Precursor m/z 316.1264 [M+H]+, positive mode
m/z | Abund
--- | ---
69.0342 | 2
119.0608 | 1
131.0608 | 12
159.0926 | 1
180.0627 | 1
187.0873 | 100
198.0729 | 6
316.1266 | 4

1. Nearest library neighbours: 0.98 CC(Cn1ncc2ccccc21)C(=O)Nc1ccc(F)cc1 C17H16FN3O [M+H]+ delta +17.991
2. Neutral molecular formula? C17H15F2N3O
3. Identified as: N-(2,4-difluorophenyl)-3-(1H-indazol-1-yl)-2-methylpropanamide
4. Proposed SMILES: N(C(=O)C(C)Cn1ncc2ccccc21)c1ccc(F)cc1F
5. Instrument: Bruker timsTOF Pro 2
6. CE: 20 eV
7. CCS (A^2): 173.0
